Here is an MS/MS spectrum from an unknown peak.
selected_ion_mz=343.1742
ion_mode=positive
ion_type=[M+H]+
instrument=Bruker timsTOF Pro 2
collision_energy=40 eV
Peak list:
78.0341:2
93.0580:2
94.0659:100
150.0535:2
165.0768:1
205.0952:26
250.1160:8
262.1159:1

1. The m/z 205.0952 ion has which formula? C9H12F3N2+
2. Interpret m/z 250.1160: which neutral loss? C6H7N
3. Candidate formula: C16H21F3N4O
4. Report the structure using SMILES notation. C(=O)(NCc1ccn(C)c1)C(C)c1c(C)nn(CC(F)(F)F)c1C
